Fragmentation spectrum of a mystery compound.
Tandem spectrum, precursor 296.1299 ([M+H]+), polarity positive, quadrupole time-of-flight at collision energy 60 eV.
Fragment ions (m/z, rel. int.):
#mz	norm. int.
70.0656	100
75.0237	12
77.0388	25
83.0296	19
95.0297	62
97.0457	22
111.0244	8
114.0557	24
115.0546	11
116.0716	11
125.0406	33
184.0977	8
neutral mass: 295.1220
fragments: 125.0406 C7H6FO+; 95.0297 C6H4F+; 70.0656 C4H8N+
formula: C15H18FNO4
groups: carboxylic acid, amide, benzene ring, pyrrolidine, aryl fluoride
smiles: c1cccc(F)c1OCCCC(=O)N1CCCC1C(=O)O
